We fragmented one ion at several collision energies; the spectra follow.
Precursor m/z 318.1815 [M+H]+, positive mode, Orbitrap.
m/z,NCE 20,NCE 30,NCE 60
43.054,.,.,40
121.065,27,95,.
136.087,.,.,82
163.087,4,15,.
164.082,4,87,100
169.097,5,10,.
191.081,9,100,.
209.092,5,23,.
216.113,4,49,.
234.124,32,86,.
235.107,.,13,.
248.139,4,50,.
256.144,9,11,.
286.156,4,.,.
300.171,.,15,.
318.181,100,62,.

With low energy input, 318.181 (C17H24N3O3+) is the prominent product ion; with high energy input, 164.082 (C8H10N3O+) is.
1. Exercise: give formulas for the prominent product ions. 300.171 C17H22N3O2+, 256.144 C15H18N3O+, 248.139 C13H18N3O2+, 235.107 C12H15N2O3+, 234.124 C12H16N3O2+, 216.113 C12H14N3O+, 191.081 C10H11N2O2+, 164.082 C8H10N3O+
2. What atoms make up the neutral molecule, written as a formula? C17H23N3O3
3. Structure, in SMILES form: CC(C)C(=O)Nc1cc(C(=O)N2CCOCC2C2CC2)ccn1
